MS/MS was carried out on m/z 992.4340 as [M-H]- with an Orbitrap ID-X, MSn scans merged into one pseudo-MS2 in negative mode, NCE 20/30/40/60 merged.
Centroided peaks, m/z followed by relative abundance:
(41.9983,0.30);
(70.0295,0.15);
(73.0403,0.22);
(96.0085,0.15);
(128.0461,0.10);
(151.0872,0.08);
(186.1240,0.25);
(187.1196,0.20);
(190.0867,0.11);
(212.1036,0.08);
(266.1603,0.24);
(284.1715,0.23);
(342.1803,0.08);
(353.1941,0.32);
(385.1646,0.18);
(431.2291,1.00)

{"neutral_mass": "993.4412", "precursor_ion": "C43H66N11O12S2-", "fragments": "212.1036 C9H14N3O3-; 187.1196 C7H15N4O2-; 73.0403 C2H5N2O-; 41.9983 CNO-", "diagnostic_ions": "41.9983 = cyanate", "formula": "C43H67N11O12S2", "rdbe": "16", "class": "Carboxylic acids and derivatives / Amino acids, peptides, and analogues", "np_class": "Amino acids and Peptides; Oligopeptides", "groups": "amide, lactam, alcohol, primary amine, benzene ring, pyrrolidine", "smiles": "CCOc1ccc(CC2NC(=O)CCSSCC(C(=O)N3CCCC3C(=O)NC(CCCN)C(=O)NCC(N)=O)NC(=O)C(CC(N)=O)NC(=O)C(C(C)O)NC(=O)C(C(C)CC)NC2=O)cc1", "name": "Atosiban"}
